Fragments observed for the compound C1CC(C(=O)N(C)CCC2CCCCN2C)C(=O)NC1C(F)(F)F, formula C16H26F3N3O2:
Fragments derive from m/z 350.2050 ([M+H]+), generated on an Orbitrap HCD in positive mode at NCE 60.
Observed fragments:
126.128[100%]
98.096[38%]
44.049[11%]
67.054[9%]
58.065[9%]
95.085[7%]
157.170[7%]
84.081[5%]
70.065[4%]
55.054[3%]
